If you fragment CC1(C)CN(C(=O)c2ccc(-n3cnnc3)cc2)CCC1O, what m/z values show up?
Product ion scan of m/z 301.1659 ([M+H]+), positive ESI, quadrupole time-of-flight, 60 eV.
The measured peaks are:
77.040 [10] [C6H5+]  104.026 [17]  117.053 [12]  145.064 [100] [C10H9O+]  174.067 [13] [C9H8N3O+]  201.078 [66] [C10H9N4O+]  269.141 [16] [C15H17N4O+]  301.166 [12] [C16H21N4O2+]
Collision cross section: 185.2
